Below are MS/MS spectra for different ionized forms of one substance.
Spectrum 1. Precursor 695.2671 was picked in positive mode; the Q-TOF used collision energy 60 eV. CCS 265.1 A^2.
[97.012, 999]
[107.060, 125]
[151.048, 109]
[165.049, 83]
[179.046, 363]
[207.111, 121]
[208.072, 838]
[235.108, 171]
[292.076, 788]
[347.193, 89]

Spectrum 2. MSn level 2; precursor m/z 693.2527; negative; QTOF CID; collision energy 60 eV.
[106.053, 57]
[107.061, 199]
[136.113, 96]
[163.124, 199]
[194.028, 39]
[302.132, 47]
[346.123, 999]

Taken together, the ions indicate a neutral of 347.1299 from 695.2671 as [2M+H]+; 347.1300 from 693.2527 as [2M-H]-.
FORMULA: C17H21N3O3S
FRAGMENTS: from the [2M-H]- precursor, 346.123 C17H20N3O3S-; 194.028 C9H8NO2S-; 163.124 C10H15N2-; 107.061 C6H7N2-
SMILES: OC(=O)C1CC(=O)N(Cc2ccsc2)C1c1cnn(C(C)(C)C)c1
